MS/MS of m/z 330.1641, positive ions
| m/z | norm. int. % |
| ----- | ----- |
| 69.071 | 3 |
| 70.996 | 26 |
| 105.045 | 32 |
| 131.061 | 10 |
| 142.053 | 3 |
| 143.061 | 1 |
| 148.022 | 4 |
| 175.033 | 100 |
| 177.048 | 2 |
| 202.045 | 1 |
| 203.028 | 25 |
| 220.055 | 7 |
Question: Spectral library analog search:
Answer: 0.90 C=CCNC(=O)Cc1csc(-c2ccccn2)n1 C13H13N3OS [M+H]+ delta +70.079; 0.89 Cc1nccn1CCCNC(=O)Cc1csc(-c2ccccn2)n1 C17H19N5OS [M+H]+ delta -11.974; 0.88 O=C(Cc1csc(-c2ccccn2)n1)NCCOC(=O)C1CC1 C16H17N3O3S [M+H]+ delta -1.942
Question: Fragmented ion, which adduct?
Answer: [M+H]+
Question: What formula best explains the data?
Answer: C18H23N3OS
Question: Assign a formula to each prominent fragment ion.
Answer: 220.055 C10H10N3OS+; 203.028 C10H7N2OS+; 175.033 C9H7N2S+
Question: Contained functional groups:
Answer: amide, pyridine, thiazole
Question: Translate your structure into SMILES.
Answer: CC1CCC(C)(NC(=O)Cc2csc(-c3cccnc3)n2)CC1
Question: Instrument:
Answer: Bruker timsTOF Pro 2
Question: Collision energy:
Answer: 60 eV
Question: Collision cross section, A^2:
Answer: 184.8
